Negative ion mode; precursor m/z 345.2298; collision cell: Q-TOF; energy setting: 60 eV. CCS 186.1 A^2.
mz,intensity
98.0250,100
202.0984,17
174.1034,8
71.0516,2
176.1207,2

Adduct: [M-H]-
Candidate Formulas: C19H30N4O2 (+0.6 ppm), C17H35N2O3P (-4.2 ppm), C14H30F4N4O (+4.3 ppm), C18H35ClN2O2 (-4.7 ppm), C16H34N4O2S (-9.2 ppm); 16 CHNOPSFCl formulas within 10 ppm
Formula: C19H30N4O2
Fragments: 202.0984 C11H12N3O-; 174.1034 C10H12N3-; 98.0250 C4H4NO2-
Groups: amide, lactam, pyrazole
Smiles: Cc1[nH]ncc1CCCNC(=O)C1CC(=O)N(C2CCC(C)CC2)C1
